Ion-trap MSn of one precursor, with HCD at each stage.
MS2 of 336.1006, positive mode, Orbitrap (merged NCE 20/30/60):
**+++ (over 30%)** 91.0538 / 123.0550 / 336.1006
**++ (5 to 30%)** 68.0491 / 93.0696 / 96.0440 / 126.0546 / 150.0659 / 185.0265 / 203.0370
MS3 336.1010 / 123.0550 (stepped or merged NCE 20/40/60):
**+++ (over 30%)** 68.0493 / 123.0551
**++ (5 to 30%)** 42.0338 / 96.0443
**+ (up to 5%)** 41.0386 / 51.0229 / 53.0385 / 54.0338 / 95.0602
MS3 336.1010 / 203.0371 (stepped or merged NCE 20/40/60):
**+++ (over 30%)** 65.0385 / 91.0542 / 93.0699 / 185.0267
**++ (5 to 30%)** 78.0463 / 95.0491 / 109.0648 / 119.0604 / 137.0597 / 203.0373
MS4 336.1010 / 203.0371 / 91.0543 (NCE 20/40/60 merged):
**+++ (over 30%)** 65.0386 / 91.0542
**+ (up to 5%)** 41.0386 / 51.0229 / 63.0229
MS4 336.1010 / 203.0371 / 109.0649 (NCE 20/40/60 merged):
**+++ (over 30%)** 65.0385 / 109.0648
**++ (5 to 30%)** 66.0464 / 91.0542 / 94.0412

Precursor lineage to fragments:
C15H18N3O4S+, minus C9H11NO3S gives C6H7N2O+
adduct: [M+H]+
formula: C15H17N3O4S
smiles: COc1ccc(C)cc1S(=O)(=O)N1CCc2nc[nH]c(=O)c2C1
